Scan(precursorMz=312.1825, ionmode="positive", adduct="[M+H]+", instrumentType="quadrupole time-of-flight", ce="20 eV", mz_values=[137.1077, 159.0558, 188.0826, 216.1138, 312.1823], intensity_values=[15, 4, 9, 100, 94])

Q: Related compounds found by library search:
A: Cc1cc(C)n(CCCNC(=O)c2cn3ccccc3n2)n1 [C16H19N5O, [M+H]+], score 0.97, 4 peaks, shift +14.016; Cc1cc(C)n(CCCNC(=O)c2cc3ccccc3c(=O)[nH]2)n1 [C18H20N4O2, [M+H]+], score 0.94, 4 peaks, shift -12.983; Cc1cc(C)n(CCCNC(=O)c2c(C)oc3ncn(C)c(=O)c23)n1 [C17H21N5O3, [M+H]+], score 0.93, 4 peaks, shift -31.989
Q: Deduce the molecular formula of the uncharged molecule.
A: C17H21N5O
Q: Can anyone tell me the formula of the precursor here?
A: C17H22N5O+
Q: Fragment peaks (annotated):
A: 216.1138 C12H14N3O+; 188.0826 C10H10N3O+; 137.1077 C8H13N2+
Q: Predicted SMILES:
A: Cc1ccn2cc(C(=O)NCCCn3nc(C)cc3C)nc2c1
Q: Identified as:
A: N-[3-(3,5-dimethyl-1H-pyrazol-1-yl)propyl]-7-methylimidazo[1,2-a]pyridine-2-carboxamide
